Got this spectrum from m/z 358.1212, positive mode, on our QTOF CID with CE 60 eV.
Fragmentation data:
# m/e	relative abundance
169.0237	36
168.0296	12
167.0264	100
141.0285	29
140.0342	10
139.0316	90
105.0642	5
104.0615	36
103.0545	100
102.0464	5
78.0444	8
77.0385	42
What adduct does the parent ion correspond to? [M+H]+. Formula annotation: C20H20ClNO3. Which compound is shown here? rac-(3R,4R)-1-(2-chloro-4,5-dimethylbenzoyl)-4-phenylpyrrolidine-3-carboxylic acid. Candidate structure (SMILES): Cc1cc(Cl)c(C(=O)N2CC(C(=O)O)C(c3ccccc3)C2)cc1C.
